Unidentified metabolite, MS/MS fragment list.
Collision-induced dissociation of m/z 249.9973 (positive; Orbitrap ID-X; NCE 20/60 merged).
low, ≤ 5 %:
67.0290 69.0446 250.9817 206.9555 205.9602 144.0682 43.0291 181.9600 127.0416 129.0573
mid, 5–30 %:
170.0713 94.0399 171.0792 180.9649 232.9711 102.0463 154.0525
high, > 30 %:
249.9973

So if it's [M+H]+, the molecule itself is 249.9973 - 1.0073 = 248.9900 Da.
Allowing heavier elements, C10H8BrN3 fits at -0.5 ppm (RDBE 8).
Formulas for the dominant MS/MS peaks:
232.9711 C10H6BrN2+, loss of ammonia (H3N)
171.0792 C10H9N3+, loss of a bromine radical (Br)
170.0713 C10H8N3+, loss of hydrogen bromide (BrH)
154.0525 C10H6N2+, loss of BrH3N
94.0399 C4H4N3+, loss of C6H5Br
Annotated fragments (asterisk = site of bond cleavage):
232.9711 *c1nccc(-c2ccc(Br)cc2)n1
171.0792 *c1ccc(-c2ccnc(N)n2)cc1
170.0713 *c1ccc(-c2ccnc(N)n2)cc1
154.0525 *c1ccc(-c2ccnc(*)n2)cc1
Compound: c1cc(Br)ccc1-c1ccnc(N)n1; Formula: C10H8BrN3
Alternative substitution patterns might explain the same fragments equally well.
